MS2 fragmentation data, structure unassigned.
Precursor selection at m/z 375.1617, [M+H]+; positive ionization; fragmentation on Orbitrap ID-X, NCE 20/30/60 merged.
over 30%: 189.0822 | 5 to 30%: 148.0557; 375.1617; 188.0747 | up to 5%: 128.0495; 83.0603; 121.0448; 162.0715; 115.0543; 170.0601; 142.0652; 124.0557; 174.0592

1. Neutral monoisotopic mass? 374.1543
2. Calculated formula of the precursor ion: C22H20FN4O+
3. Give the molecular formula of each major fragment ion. 189.0822 C11H10FN2+, 188.0747 C11H9FN2+, 148.0557 C9H7FN+, 128.0495 C9H6N+, 83.0603 C4H7N2+
4. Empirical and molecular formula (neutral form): C22H19FN4O
5. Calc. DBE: 15
6. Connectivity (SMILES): c1(C#N)ccc(C2CC2C(=O)NC(c2ccccc2F)c2nccn2C)cc1
